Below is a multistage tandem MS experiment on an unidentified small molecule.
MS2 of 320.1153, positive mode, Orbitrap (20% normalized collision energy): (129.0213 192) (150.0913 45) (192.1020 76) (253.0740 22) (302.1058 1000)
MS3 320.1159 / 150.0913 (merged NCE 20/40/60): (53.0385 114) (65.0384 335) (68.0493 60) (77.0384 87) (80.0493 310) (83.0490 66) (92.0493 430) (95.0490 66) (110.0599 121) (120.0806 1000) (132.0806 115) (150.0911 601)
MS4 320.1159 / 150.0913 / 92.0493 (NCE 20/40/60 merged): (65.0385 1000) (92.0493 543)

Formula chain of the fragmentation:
C16H19ClN3O2+, minus C7H7ClN2O gives C9H12NO+, minus C3H6O gives C6H6N+
- Adduct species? [M+H]+
- So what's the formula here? C16H18ClN3O2
- Structure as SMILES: O=C(CC1(n2cccc2)CCOCC1)Nc1ccc(Cl)cn1
